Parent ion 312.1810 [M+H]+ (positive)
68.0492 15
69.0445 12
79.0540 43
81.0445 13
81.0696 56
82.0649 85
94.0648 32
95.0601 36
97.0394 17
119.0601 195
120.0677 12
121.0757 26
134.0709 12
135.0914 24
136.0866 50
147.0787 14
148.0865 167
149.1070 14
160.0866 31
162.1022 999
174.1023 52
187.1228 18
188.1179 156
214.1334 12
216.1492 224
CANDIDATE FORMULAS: C9H25N7O3S (-0.8 ppm), C17H29NS2 (-1.3 ppm), C14H27F2NO2S (+2.1 ppm), C17H21N5O (-2.8 ppm), C10H26N5O4P (+4.8 ppm); 10 CHNOPSFCl formulas within 5 ppm
FORMULA: C17H21N5O
PRECURSOR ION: C17H22N5O+
FRAGMENTS: 216.1492 C13H18N3+, 162.1022 C9H12N3+, 119.0601 C7H7N2+
GROUPS: piperidine, pyrimidine
SMILES: c1cnc(OCC2CCCN(c3ccnc(C4CC4)n3)C2)nc1
INSTRUMENT: Orbitrap ID-X
COLLISION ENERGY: NCE 60%
